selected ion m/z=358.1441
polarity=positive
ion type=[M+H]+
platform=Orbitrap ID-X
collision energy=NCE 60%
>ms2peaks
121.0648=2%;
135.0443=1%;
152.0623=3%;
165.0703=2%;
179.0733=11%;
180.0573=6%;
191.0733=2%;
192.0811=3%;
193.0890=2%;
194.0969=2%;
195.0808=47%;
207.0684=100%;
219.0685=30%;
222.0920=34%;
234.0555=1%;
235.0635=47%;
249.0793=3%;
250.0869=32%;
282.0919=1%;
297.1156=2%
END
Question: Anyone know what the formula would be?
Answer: C23H19NO3
Question: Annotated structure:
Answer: COc1ccc(C(=C2C(=O)Nc3ccccc32)c2ccc(OC)cc2)cc1
